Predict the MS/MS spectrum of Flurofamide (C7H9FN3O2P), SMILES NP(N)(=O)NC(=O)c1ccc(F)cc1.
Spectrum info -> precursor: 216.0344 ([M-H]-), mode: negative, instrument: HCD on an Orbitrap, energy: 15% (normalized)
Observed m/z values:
m/z 76.9906 : 6 H2N2OP- / 77.9746 : 100 / 199.0071 : 9 C7H5FN2O2P- / 216.0336 : 35 C7H8FN3O2P-
